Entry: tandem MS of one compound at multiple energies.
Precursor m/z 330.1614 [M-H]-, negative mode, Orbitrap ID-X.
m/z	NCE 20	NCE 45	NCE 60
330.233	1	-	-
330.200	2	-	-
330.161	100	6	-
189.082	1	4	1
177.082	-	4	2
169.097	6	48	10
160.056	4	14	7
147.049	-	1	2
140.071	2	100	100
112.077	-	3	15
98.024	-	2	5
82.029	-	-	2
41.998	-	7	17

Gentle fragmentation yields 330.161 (C18H21FN3O2-) as the main ion, while stronger fragmentation makes 140.071 (C7H10NO2-) the main ion.
Q: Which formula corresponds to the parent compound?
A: C18H22FN3O2
Q: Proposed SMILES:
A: CC(C)NC(=O)C1CC(=O)N(CCc2c[nH]c3ccc(F)cc23)C1
